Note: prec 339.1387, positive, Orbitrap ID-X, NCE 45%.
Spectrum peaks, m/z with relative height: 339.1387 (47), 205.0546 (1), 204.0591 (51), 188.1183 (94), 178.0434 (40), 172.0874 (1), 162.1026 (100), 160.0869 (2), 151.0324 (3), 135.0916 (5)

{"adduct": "[M+H]+", "formula": "C17H18N6S", "smiles": "c1(N2CCN(c3ncnc4c3CCC4)CC2)nc2cnccc2s1"}
